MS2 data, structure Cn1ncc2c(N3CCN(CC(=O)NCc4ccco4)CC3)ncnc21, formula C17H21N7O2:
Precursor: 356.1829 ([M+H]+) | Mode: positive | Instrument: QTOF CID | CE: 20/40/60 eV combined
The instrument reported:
  (81.0342, 10) = C5H5O+
  (133.0517, 11) = C6H5N4+
  (149.0828, 3)
  (150.0790, 3) = C6H8N5+
  (176.0938, 100) = C8H10N5+
  (202.1095, 38) = C10H12N5+
  (231.1357, 17) = C11H15N6+
  (356.1836, 72) = C17H22N7O2+
CCS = 183.4
